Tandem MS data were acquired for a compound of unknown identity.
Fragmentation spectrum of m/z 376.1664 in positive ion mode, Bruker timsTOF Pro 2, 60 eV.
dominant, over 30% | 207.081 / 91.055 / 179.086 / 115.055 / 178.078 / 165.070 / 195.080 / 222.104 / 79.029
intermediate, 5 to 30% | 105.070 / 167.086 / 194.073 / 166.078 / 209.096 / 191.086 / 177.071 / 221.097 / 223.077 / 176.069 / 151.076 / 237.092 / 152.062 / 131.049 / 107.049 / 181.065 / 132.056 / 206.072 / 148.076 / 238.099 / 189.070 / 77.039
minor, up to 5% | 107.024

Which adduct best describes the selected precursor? [M+H]+
Formula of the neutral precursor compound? C22H21N3O3
SMILES: COc1cc2c(cc1OC)C(c1ccccc1)N(C(=O)c1cnccn1)CC2
